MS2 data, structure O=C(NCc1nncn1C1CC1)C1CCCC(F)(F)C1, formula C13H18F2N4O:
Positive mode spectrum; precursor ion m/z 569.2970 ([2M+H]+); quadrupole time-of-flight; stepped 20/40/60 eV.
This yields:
strong (>30%): 285.1524 [C13H19F2N4O+] 139.0988
medium (5-30%): 110.0720
weak (<5%): 99.0605 [C6H8F+] 122.0711 [C6H8N3+]
CCS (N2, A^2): 223.4
